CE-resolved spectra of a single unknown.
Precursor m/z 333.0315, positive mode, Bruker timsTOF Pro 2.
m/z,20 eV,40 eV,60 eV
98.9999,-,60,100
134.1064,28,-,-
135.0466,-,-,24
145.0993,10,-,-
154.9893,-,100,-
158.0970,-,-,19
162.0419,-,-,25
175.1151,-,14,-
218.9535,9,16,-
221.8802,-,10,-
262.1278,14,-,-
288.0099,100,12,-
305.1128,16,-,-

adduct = [M+H]+
fragments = 288.0099 C11H11ClNO4S+, 218.9535 C7H4ClO4S+, 154.9893 C7H4ClO2+
formula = C12H13ClN2O5S
smiles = NC(=O)C1CCCN1S(=O)(=O)c1ccc(C(=O)O)c(Cl)c1
